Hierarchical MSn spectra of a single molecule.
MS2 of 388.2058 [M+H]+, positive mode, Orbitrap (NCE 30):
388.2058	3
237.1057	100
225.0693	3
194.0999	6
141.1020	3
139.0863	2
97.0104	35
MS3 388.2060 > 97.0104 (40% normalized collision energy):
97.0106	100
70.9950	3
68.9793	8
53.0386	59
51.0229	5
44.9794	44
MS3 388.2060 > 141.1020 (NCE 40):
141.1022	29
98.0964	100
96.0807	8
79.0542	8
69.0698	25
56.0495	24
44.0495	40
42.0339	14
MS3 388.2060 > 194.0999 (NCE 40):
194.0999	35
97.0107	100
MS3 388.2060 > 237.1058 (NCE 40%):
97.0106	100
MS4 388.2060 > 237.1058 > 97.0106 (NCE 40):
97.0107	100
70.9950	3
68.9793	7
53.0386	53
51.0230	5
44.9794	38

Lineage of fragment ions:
C21H30N3O2S+ -(C16H25N3O2)-> C5H5S+
C21H30N3O2S+ -(C14H17NOS)-> C7H13N2O+
C21H30N3O2S+ -(C10H14N2O2)-> C11H16NS+
C21H30N3O2S+ -(C9H13NO)-> C12H17N2OS+ -(C7H12N2O)-> C5H5S+
Q: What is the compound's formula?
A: C21H29N3O2S
Q: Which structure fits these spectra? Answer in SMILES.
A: COc1ccc(CCNC(=O)NCC2CCN(Cc3ccsc3)CC2)cc1
